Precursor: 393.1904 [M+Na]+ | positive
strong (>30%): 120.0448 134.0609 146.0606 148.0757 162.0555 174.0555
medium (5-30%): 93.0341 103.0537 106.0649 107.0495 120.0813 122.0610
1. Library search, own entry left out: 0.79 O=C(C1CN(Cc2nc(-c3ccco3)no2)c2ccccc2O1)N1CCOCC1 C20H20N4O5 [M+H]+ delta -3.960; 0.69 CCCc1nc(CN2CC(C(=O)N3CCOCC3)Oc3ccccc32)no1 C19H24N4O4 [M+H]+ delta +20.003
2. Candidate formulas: C20H26N4O3 (+1.9 ppm), C13H23FN10O2 (+6.0 ppm), C17H27F5N2O (-8.6 ppm), C17H36Cl2N2S (+9.6 ppm); 57 CHNOPSFCl formulas within 10 ppm
3. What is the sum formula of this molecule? C20H26N4O3
4. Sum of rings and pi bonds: 10
5. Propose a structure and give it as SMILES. CCC(CC)NC(=O)C1CN(Cc2noc(C3CC3)n2)c2ccccc2O1
6. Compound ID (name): 4-[(5-cyclopropyl-1,2,4-oxadiazol-3-yl)methyl]-N-(pentan-3-yl)-3,4-dihydro-2H-1,4-benzoxazine-2-carboxamide
7. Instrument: Bruker timsTOF Pro 2
8. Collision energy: 60 eV
9. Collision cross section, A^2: 195.3
